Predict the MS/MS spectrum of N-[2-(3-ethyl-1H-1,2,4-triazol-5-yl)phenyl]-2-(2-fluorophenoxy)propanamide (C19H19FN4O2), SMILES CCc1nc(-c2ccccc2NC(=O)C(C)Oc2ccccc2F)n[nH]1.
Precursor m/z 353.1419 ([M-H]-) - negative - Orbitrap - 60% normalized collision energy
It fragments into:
91.019 (2), 102.035 (4), 111.025 (100), 141.046 (2), 172.076 (3), 187.100 (19), 197.084 (7), 213.115 (3), 241.111 (3)
